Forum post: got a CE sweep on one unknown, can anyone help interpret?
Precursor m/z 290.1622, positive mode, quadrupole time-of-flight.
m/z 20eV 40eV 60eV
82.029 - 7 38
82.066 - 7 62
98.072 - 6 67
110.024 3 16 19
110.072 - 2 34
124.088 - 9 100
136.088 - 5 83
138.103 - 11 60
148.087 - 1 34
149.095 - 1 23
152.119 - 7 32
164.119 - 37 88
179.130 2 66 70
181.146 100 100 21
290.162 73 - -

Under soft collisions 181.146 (C9H17N4+) leads; under hard collisions 124.088 (C6H10N3+) leads.
Question: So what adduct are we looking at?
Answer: [M+H]+
Question: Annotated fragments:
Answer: 181.146 C9H17N4+; 179.130 C9H15N4+; 164.119 C9H14N3+; 152.119 C8H14N3+; 148.087 C8H10N3+; 138.103 C7H12N3+; 136.088 C7H10N3+; 124.088 C6H10N3+
Question: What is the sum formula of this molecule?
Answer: C14H19N5O2
Question: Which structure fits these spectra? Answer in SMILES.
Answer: CCc1nc(C2CCN(C(=O)Cc3ccon3)CC2)n[nH]1
